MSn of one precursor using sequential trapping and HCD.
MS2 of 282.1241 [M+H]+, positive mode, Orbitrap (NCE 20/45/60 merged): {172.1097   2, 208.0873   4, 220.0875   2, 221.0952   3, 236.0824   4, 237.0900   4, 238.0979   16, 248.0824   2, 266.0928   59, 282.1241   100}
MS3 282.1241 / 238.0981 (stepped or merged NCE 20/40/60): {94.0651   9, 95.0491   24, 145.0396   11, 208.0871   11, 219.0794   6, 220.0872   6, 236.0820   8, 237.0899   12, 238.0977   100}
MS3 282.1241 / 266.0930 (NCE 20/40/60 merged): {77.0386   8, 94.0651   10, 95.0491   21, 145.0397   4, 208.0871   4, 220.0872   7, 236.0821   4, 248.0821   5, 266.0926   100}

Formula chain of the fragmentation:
C16H16N3O2+, minus C2H4O gives C14H12N3O+
C16H16N3O2+, minus CH4 gives C15H12N3O2+
formula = C16H15N3O2
smiles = COc1cc2ncnc(Nc3ccccc3)c2cc1OC
